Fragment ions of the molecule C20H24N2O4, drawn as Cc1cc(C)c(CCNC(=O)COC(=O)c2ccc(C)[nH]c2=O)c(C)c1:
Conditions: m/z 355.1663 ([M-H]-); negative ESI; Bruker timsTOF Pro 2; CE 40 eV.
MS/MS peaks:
```text
107.038, 14 = C6H5NO-
108.045, 9 = C6H6NO-
120.046, 6 = C7H6NO-
122.062, 100 = C7H8NO-
148.040, 3 = C8H6NO2-
152.035, 5 = C7H6NO3-
166.051, 19 = C8H8NO3-
```
